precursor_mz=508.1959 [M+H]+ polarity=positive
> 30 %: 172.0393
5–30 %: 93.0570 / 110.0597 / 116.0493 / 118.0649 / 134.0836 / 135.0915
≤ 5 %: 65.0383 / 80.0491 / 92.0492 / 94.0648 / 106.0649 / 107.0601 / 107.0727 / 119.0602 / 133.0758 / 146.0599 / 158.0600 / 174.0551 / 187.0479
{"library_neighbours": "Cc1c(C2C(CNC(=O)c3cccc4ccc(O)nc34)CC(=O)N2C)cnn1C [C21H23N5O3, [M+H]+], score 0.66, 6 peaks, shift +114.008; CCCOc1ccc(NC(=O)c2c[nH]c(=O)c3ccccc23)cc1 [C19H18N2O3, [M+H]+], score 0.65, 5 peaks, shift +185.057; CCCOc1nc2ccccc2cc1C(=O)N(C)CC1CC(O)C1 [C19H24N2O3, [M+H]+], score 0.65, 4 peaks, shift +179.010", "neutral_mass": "507.1882", "formula": "C27H24F3N5O2", "precursor_ion": "C27H25F3N5O2+", "rdbe": "17", "smiles": "O=C(Nc1cc(C(F)(F)F)ccc1N1CCN(Cc2ccccn2)CC1)c1ccc(-c2ccncc2)o1", "name": "SPHINX31", "instrument": "Orbitrap ID-X", "collision_energy": "60% (normalized)"}
